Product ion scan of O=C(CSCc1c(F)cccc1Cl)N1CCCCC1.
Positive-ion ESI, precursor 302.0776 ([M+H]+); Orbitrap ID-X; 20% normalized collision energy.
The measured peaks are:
mass 302.0776 | h 100
mass 188.9931 | h 2
mass 143.0054 | h 29
mass 86.0959 | h 70
mass 62.0181 | h 5
